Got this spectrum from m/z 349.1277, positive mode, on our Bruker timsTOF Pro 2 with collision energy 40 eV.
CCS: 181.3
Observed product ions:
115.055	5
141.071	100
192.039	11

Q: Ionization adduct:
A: [M+H]+
Q: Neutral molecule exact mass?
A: 348.1198
Q: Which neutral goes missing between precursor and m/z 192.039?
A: C11H11N
Q: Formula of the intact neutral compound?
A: C17H15F3N4O
Q: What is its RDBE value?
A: 11
Q: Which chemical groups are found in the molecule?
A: urea, benzene ring, pyrazole, trifluoromethyl
Q: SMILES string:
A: O=C(NCc1ccc2ccccc2c1)Nc1cnn(CC(F)(F)F)c1
